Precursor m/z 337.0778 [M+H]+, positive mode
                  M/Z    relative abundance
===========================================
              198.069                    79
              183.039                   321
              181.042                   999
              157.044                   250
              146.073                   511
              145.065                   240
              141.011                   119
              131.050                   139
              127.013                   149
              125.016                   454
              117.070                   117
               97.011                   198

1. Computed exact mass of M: 336.0699
2. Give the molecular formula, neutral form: C16H17ClN2O2S
3. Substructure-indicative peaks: 125.016 = chlorobenzyl
4. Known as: 1-(8-chloro-2,3,4,5-tetrahydro-1-benzoxepin-5-yl)-3-[(thiophen-3-yl)methyl]urea
5. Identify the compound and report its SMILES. C(=O)(NCc1ccsc1)NC1CCCOc2cc(Cl)ccc21
6. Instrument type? Bruker timsTOF Pro 2
7. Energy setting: 20/40/60 eV combined
8. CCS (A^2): 174.6
